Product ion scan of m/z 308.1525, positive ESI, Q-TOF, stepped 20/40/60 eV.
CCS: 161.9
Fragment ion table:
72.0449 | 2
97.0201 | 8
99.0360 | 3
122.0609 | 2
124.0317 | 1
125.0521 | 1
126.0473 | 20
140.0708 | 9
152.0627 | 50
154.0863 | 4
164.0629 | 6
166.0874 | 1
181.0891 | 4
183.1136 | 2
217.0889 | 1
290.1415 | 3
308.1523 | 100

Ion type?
[M+H]+
Neutral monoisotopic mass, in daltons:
307.1445
Precursor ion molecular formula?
C14H19FN5O2+
Can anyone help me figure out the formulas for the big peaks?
164.0629 C8H7FN3+, 152.0627 C7H7FN3+, 140.0708 C7H10NO2+, 126.0473 C5H5FN3+, 97.0201 C4H2FN2+
Assignment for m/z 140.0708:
C7H10NO2+
Q: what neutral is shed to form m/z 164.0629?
C6H12N2O2
Anyone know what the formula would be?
C14H18FN5O2
Double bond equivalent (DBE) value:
8
Can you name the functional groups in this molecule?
amide, lactam, aniline nitrogen, pyrimidine, aryl fluoride
Canonical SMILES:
CN(C)C(=O)C1CC(=O)N(C2CN(c3ncc(F)cn3)C2)C1
Name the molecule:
1-[1-(5-fluoropyrimidin-2-yl)azetidin-3-yl]-N,N-dimethyl-5-oxopyrrolidine-3-carboxamide
